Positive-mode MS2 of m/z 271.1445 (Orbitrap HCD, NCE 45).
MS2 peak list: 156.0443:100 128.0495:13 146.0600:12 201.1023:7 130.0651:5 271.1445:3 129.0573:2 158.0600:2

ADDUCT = [M+H]+
NEUTRAL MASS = 270.1368
PRECURSOR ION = C16H19N2O2+
FORMULA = C16H18N2O2
SMILES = CCN(C(=O)c1ccc2cccnc2c1)C1CCOC1
